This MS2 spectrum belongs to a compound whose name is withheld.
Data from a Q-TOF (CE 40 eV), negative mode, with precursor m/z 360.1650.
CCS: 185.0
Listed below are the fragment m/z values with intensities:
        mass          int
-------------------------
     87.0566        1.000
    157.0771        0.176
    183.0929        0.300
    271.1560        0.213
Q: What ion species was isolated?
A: [M+HCOO]-
Q: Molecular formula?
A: C16H21N5O2
Q: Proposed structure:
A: Cc1c(C(C)NC(=O)C(C)NC(N)=O)cnn1-c1ccccc1
Q: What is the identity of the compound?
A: 2-(carbamoylamino)-N-[1-(5-methyl-1-phenyl-1H-pyrazol-4-yl)ethyl]propanamide
